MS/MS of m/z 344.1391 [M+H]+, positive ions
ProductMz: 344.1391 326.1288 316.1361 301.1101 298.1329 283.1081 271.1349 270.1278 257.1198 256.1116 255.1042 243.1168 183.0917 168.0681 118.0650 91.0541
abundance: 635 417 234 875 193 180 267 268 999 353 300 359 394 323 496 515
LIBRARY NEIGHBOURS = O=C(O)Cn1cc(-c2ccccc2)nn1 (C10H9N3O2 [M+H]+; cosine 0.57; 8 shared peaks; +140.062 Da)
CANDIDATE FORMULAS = C21H17N3O2 (-0.7 ppm), C15H22ClF4NO (-2.3 ppm), C14H14FN9O (+3.8 ppm), C18H18FN3O3 (-4.1 ppm); 30 CHNOPSFCl formulas within 5 ppm
FORMULA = C21H17N3O2
PRECURSOR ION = C21H18N3O2+
SMILES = c1cc(C)ccc1-c1[nH]nc2nc(-c3ccc(C)cc3)cc(C(=O)O)c12
INSTRUMENT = Orbitrap ID-X
COLLISION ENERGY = 60% (normalized)
